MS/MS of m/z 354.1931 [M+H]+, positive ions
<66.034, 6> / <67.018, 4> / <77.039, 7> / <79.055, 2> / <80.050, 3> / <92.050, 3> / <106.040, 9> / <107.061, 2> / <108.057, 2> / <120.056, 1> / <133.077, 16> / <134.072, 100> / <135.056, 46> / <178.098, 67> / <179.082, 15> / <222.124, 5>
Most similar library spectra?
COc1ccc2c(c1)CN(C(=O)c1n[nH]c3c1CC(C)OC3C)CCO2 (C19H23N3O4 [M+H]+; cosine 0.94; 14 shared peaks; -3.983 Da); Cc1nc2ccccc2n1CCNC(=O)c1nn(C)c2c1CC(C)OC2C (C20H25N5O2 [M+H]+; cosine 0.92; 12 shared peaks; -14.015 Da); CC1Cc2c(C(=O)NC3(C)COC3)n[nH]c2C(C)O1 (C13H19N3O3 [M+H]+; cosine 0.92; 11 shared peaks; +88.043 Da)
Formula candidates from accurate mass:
C19H23N5O2 (+1.8 ppm), C11H27N7O4S (+3.7 ppm), C13H25F2N5O4 (-4.6 ppm), C14H21F2N9 (-8.4 ppm), C12H28N5O5P (+8.5 ppm); 35 CHNOPSFCl formulas within 10 ppm
What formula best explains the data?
C19H23N5O2
What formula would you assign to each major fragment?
178.098 C9H12N3O+, 135.056 C7H7N2O+, 134.072 C7H8N3+
Anyone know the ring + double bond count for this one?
11
Inferred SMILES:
Cc1nc2ccccc2n1CCNC(=O)c1n[nH]c2c1CC(C)OC2C
Which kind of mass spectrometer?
Bruker timsTOF Pro 2
Collision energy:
60 eV
CCS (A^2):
182.8
